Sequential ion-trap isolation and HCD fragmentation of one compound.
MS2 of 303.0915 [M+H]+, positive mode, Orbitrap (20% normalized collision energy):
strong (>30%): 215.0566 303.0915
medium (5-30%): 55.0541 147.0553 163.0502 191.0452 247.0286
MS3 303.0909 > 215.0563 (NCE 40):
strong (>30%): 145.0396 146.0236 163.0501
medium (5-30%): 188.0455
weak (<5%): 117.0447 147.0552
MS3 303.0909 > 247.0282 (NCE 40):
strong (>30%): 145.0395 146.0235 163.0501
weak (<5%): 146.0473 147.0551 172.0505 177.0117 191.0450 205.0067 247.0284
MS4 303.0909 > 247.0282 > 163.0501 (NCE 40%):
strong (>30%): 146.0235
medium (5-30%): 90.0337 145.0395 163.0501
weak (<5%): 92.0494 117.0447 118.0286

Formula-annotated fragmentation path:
C14H15N4O2S+ -(C4H8S)-> C10H7N4O2+
C14H15N4O2S+ -(C4H8)-> C10H7N4O2S+
What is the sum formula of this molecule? C14H14N4O2S. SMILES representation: CCCCSc1nc(=O)c2nc3ccccc3c(=O)n2[nH]1.
